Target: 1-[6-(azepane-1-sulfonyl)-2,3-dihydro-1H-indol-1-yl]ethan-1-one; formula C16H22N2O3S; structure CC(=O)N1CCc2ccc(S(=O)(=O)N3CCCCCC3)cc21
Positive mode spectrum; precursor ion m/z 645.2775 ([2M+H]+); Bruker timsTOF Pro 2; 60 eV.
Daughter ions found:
intense [30-100%]: [160.0764 98.0971 323.1418]
moderate [5-30%]: [224.0376 118.0659 70.0649]
faint [0-5%]: [84.0808 208.0413]
Collision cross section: 244.2
